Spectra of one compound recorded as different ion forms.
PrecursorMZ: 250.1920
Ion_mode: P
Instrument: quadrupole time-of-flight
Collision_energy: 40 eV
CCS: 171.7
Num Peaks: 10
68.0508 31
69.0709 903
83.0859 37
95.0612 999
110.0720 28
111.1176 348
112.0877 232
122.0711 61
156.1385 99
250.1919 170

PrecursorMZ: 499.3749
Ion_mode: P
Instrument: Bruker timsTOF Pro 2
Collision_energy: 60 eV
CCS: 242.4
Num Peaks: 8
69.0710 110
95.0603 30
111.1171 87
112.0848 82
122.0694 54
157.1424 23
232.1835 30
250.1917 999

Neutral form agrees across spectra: 249.1847 from 250.1920 as [M+H]+; 249.1838 from 499.3749 as [2M+H]+.
1. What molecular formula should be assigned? C14H23N3O
2. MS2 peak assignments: from the [M+H]+ precursor, 156.1385 C9H18NO+, 112.0877 C5H10N3+, 111.1176 C8H15+, 95.0612 C5H7N2+, 69.0709 C5H9+
3. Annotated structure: Cc1n[nH]c(C)c1NC(=O)C1CC(C)CC(C)C1
